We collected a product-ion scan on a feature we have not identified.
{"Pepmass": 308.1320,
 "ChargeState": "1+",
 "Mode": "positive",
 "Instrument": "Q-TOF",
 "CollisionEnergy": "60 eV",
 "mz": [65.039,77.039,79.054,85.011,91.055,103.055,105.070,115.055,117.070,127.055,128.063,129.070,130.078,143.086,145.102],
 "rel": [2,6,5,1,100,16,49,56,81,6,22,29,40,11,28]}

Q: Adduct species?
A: [M+H-H2O]+
Q: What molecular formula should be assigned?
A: C17H16FN5O
Q: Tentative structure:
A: O=C(NCc1ccccn1)Nc1ccnn1Cc1ccccc1F
Q: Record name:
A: 3-{1-[(2-fluorophenyl)methyl]-1H-pyrazol-5-yl}-1-[(pyridin-2-yl)methyl]urea
